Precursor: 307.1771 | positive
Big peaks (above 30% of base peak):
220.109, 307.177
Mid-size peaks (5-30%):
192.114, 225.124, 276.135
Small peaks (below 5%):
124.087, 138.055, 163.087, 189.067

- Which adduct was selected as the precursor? [M+H]+
- From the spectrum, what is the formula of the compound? C15H22N4O3
- Predicted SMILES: CN1C(=O)CCC(C(=O)N2CCCCO2)C1c1nccn1C
- Which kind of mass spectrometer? Bruker timsTOF Pro 2
- Energy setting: 20 eV
- CCS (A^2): 169.1
